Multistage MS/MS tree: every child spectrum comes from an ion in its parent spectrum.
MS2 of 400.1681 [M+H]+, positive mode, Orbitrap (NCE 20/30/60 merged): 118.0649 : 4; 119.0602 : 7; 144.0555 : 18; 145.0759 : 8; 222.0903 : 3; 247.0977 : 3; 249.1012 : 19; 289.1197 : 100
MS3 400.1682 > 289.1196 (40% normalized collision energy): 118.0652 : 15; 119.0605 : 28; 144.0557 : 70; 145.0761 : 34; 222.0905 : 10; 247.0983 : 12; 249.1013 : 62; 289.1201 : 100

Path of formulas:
C22H19FN7+ -(C6H6FN)-> C16H13N6+
1. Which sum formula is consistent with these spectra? C22H18FN7
2. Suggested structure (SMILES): c12ccc(-c3nc(CNc4ccccc4F)[nH]c3-c3cccc(C)n3)cn1ncn2
3. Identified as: vactosertib
